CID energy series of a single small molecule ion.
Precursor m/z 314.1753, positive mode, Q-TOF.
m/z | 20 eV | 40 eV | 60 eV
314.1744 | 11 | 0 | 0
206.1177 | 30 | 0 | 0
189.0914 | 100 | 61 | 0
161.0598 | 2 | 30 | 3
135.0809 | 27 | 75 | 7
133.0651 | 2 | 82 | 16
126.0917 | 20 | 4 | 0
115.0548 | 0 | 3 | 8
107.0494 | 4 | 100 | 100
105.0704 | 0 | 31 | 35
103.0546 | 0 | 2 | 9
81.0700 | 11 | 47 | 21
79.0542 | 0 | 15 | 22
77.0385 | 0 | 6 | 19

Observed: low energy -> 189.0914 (C12H13O2+) base peak; high energy -> 107.0494 (C7H7O+) base peak.
Ionized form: [M+H-NH3]+. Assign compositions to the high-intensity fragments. 206.1177 C12H16NO2+, 189.0914 C12H13O2+, 161.0598 C10H9O2+, 135.0809 C9H11O+, 133.0651 C9H9O+, 126.0917 C7H12NO+, 107.0494 C7H7O+, 105.0704 C8H9+. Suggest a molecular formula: C19H26N2O3. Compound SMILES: CCOc1ccc(CC(CNC(=O)C2CC=CCC2)C(N)=O)cc1.
